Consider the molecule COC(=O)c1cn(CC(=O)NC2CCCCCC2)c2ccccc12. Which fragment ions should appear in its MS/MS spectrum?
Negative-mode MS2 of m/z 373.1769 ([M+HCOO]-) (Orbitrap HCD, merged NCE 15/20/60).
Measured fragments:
44.9979 100 CHO2-
128.0499 24 C9H6N-
172.0396 3 C10H6NO2-
188.0715 5 C11H10NO2-
327.1714 55 C19H23N2O3-
